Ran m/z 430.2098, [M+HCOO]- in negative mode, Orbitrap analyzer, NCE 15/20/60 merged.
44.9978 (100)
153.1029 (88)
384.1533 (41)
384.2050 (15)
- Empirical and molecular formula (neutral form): C20H27N5O3
- Which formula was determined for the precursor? C21H28N5O5-
- Which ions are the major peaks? 384.2050 C20H26N5O3-, 153.1029 C8H13N2O-
- Name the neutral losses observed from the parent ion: CH2O2 (formic acid from the adduct) to 384.2050
- Determine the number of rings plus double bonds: 10
- Translate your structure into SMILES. CCOc1ccccc1C(=O)NCC(=O)N1CCC(c2nncn2CC)CC1
